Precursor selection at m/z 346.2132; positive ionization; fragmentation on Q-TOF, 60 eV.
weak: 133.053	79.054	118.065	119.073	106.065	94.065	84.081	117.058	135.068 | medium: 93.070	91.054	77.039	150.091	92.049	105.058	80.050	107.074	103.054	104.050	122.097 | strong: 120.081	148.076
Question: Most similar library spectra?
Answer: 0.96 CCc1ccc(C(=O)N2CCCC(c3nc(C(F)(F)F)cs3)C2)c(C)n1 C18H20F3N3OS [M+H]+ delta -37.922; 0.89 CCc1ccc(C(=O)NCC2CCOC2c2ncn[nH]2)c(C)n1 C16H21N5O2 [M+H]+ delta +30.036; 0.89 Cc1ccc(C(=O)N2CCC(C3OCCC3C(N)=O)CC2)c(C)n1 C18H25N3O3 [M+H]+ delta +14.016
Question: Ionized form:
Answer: [M+H]+
Question: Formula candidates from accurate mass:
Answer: C12H27N9OS (0.0 ppm), C10H29FN7O3P (+1.7 ppm), C19H27N3O3 (+2.0 ppm), C9H28FN9O2S (-3.3 ppm), C14H27F4N3O2 (+5.7 ppm); 27 CHNOPSFCl formulas within 10 ppm
Question: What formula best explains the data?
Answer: C19H27N3O3
Question: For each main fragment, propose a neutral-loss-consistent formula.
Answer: 148.076 C9H10NO+; 120.081 C8H10N+; 93.070 C7H9+
Question: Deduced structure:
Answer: O1C(C(N)=O)CCC1C1CCN(C(=O)c2ccc(CC)nc2C)CC1
